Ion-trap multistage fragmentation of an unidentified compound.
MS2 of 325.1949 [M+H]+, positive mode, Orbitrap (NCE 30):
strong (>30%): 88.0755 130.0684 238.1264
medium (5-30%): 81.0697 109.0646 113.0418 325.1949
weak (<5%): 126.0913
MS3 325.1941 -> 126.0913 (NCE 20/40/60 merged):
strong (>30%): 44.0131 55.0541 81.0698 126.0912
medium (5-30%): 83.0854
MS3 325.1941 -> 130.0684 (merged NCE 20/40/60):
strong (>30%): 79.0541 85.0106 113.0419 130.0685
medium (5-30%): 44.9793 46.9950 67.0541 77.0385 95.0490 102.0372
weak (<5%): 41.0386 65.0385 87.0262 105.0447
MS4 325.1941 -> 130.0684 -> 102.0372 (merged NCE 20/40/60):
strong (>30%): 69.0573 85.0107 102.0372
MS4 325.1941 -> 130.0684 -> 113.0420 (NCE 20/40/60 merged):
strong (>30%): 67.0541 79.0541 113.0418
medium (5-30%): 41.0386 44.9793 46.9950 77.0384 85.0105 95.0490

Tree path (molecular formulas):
C17H29N2O2S+ -(C10H17NOS)-> C7H12NO+
C17H29N2O2S+ -(C11H17NO2)-> C6H12NS+ -(C2H4)-> C4H8NS+
C17H29N2O2S+ -(C11H17NO2)-> C6H12NS+ -(H3N)-> C6H9S+
formula: C17H28N2O2S
smiles: O=C(NCC1(N2CCOCC2)CCSCC1)C1CC=CCC1
